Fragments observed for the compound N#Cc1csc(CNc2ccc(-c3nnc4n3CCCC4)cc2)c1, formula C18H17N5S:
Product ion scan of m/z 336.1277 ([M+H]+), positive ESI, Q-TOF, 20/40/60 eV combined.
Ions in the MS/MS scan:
> 30 %: 214.122 336.129
5–30 %: 118.053 172.078 173.082 186.102 187.111
≤ 5 %: 160.087
